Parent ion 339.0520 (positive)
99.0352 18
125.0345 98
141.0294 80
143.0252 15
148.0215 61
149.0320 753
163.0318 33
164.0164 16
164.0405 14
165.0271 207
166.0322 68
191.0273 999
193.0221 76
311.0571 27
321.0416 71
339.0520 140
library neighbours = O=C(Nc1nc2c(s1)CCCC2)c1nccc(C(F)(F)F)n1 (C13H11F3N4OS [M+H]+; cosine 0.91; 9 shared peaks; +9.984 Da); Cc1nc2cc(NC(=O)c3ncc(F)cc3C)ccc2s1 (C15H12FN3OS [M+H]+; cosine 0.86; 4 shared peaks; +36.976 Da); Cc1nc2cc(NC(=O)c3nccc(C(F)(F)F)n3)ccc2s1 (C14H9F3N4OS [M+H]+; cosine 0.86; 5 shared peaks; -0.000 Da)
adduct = [M+H]+
formula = C14H9F3N4OS
fragments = 321.0416 C14H8F3N4S+; 191.0273 C9H7N2OS+; 163.0318 C8H7N2S+; 149.0320 C5H4F3N2+; 148.0215 C8H6NS+
smiles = Cc1cccc2sc(NC(=O)c3nccc(C(F)(F)F)n3)nc12
instrument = Orbitrap ID-X
collision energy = 45% (normalized)
